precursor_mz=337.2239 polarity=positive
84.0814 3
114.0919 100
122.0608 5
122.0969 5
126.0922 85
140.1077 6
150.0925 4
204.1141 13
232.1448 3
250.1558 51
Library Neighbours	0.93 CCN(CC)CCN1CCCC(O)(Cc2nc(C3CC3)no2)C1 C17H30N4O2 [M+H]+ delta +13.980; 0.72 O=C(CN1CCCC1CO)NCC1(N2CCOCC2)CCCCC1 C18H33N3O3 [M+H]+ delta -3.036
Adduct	[M+H]+
Formula	C17H28N4O3
Rdbe	6
Smiles	OC1(Cc2nc(C3CC3)no2)CCCN(CCN2CCOCC2)C1
Instrument	Bruker timsTOF Pro 2
Collision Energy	40 eV
Ccs	179.7
